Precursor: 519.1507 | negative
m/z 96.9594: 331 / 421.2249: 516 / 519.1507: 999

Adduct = [M+Cl]-
Candidate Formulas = C27H30FO5P (-0.4 ppm), C18H36ClF3N2O3S2 (+1.0 ppm), C23H33ClF4O2S (-2.7 ppm), C25H31ClF2O5 (-3.1 ppm), C20H29ClN6O6 (-5.0 ppm); 163 CHNOPSFCl formulas within 5 ppm
Formula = C25H31ClF2O5
Rdbe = 9
Instrument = Orbitrap ID-X
Collision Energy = NCE 20%
